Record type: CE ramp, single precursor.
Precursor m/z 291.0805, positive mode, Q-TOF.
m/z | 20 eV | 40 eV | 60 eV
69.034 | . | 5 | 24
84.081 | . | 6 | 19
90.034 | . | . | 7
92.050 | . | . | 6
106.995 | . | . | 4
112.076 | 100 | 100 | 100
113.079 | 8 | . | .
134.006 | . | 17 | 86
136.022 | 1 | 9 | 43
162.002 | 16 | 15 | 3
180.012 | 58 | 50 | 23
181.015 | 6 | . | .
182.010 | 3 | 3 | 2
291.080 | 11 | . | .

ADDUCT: [M+H]+
FRAGMENTS: 180.012 C8H6NO2S+, 162.002 C8H4NOS+, 136.022 C7H6NS+, 134.006 C7H4NS+, 112.076 C6H10NO+, 84.081 C5H10N+, 69.034 C4H5O+
FORMULA: C14H14N2O3S
SMILES: O=C(OCCN1CCCC1=O)c1cnc2ccsc2c1
